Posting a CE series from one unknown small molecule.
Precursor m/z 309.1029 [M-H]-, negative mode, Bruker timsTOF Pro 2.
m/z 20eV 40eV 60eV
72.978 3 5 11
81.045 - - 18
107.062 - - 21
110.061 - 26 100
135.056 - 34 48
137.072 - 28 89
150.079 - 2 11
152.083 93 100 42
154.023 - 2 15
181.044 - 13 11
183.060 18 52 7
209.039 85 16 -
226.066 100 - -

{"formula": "C13H18N4O3S", "smiles": "C=CCNC(=O)NC(=O)CSc1nc(O)cc(CCC)n1"}
